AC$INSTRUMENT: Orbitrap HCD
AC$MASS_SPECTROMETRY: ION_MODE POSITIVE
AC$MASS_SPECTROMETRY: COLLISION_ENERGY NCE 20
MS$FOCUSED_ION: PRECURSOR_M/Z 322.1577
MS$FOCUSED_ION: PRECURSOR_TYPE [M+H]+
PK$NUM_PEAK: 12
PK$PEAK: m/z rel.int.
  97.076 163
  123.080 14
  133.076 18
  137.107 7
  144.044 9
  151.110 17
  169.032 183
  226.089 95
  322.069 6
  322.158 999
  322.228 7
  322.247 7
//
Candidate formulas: C11H24ClN7S (+0.6 ppm), C11H23F4N3OS (+2.0 ppm), C16H23N3O2S (-2.1 ppm), C18H24ClNO2 (+2.7 ppm), C9H20FN9OS (+2.7 ppm); 16 CHNOPSFCl formulas within 5 ppm. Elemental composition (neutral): C16H23N3O2S. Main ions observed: 226.089 C11H16NO2S+; 169.032 C8H9O2S+; 97.076 C5H9N2+. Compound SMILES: Cc1cc(C)n(C(C)CNS(=O)(=O)c2ccc(C)c(C)c2)n1.
